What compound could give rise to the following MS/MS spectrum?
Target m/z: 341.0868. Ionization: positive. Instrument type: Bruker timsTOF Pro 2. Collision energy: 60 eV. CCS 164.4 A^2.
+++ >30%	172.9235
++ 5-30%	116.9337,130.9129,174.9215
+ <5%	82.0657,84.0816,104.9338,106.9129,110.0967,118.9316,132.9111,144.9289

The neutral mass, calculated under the [M+H]+ assumption, is 341.0868 - 1.0073 = 340.0795 Da.
Allowing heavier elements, C15H21BrN2O2 fits at +2.6 ppm (RDBE 6).
Which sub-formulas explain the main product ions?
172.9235 C5H2BrO2+, loss of C10H20N2
144.9289 C4H2BrO+, loss of C11H20N2O
116.9337 C3H2Br+, loss of C12H20N2O2
110.0967 C7H12N+, loss of C8H10BrNO2
Fragment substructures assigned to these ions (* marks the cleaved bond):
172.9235 *C(=O)c1ccoc1Br
144.9289 *c1ccoc1Br
110.0967 *C1CCC(*)N1C(C)C
Answer: 3-(2-bromofuran-3-carbonyl)-9-(propan-2-yl)-3,9-diazabicyclo[4.2.1]nonane; C15H21BrN2O2; C12CCC(CCN(C(=O)c3ccoc3Br)C1)N2C(C)C
